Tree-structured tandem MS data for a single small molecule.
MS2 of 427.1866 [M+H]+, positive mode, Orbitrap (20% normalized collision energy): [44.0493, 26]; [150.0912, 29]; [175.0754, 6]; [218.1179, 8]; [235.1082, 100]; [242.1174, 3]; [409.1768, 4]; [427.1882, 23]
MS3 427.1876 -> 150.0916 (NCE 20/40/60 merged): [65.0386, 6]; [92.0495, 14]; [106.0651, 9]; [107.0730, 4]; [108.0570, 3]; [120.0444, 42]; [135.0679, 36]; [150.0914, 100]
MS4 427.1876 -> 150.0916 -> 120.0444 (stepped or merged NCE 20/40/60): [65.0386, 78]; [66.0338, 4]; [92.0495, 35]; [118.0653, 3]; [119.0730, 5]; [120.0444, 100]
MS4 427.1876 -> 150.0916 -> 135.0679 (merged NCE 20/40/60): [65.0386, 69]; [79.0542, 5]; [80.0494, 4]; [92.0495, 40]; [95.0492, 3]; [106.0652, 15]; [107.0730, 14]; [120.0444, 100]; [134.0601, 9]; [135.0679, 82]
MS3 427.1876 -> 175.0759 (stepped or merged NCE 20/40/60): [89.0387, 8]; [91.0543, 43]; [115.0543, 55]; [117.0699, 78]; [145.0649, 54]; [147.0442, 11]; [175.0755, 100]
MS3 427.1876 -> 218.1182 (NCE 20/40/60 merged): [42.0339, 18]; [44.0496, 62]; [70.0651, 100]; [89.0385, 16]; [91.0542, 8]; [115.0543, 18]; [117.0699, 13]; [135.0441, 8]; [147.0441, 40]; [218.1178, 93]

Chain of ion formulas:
C23H27N2O6+ -(C14H15NO5)-> C9H12NO+ -(C2H6)-> C7H6NO+
C23H27N2O6+ -(C14H15NO5)-> C9H12NO+ -(CH3)-> C8H9NO+
C23H27N2O6+ -(C12H16N2O4)-> C11H11O2+
C23H27N2O6+ -(C10H11NO4)-> C13H16NO2+
formula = C23H26N2O6
smiles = COc1ccc(N2CC(CN3CCC(O)(c4ccc5c(c4)OCO5)CC3)OC2=O)cc1
name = Panamesine
